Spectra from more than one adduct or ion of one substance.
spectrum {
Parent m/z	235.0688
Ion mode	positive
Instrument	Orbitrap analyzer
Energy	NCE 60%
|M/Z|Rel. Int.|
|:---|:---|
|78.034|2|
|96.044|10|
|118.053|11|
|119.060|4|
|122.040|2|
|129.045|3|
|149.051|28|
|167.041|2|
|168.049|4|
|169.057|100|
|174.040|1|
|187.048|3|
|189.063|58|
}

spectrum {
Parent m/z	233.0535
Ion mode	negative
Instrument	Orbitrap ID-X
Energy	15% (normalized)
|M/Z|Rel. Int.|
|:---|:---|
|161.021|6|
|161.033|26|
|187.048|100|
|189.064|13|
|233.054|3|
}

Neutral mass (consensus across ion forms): 234.0615 from 235.0688 as [M+H]+, 234.0608 from 233.0535 as [M-H]-
formula: C9H9F3N2O2
fragments: from the [M+H]+ precursor, 189.063 C8H8F3N2+, 169.057 C8H7F2N2+, 168.049 C8H6F2N2+, 149.051 C8H6FN2+, 118.053 C7H6N2+
smiles: O=C(O)C1CCCn2cc(C(F)(F)F)nc21
